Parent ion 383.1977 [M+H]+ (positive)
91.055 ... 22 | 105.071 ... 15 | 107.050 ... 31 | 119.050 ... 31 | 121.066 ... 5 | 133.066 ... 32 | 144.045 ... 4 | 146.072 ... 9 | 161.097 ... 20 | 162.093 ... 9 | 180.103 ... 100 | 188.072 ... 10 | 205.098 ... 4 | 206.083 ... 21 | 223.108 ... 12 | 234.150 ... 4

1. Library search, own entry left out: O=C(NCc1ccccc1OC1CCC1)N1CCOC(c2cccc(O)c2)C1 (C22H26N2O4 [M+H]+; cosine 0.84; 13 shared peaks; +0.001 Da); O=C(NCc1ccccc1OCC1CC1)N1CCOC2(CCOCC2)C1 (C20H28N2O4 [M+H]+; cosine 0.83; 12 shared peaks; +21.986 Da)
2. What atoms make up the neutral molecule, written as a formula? C22H26N2O4
3. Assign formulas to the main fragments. 206.083 C11H12NO3+; 180.103 C10H14NO2+; 161.097 C11H13O+; 133.066 C9H9O+; 119.050 C8H7O+; 107.050 C7H7O+; 105.071 C8H9+; 91.055 C7H7+
4. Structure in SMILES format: O=C(NCc1ccccc1OCC1CC1)N1CCOC(c2cccc(O)c2)C1
5. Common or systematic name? N-{[2-(cyclopropylmethoxy)phenyl]methyl}-2-(3-hydroxyphenyl)morpholine-4-carboxamide
6. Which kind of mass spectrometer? Bruker timsTOF Pro 2
7. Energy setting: 40 eV
8. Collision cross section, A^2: 276.6
